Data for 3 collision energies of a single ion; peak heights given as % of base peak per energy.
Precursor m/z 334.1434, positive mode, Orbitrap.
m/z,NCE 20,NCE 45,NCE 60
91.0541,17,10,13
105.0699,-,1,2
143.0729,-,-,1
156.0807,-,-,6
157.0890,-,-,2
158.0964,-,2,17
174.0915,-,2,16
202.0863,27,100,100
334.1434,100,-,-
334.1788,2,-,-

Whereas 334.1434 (C21H20NO3+) is the most intense fragment under gentle conditions, 202.0863 (C12H12NO2+) prevails under harsh ones.
1. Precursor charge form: [M+H]+
2. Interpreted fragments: 202.0863 C12H12NO2+, 174.0915 C11H12NO+, 158.0964 C11H12N+, 91.0541 C7H7+
3. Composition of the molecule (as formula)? C21H19NO3
4. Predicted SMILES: Cc1ccc2nc(C)cc(C(=O)OC(C)C(=O)c3ccccc3)c2c1
